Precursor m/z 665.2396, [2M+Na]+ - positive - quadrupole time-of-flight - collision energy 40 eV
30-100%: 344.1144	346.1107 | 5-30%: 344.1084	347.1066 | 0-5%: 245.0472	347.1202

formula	C16H20ClN3O2
rdbe	8
